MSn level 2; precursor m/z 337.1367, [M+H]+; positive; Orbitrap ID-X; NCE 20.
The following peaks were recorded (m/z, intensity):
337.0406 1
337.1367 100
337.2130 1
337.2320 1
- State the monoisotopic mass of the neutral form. 336.1296
- Which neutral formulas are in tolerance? C20H20N2OS (-0.6 ppm), C17H18F2N2O3 (+2.6 ppm), C14H22ClF5O (+4.4 ppm), C9H22F2N4O5S (+4.5 ppm); 31 CHNOPSFCl formulas within 5 ppm
- Molecular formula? C20H20N2OS
- RDB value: 12
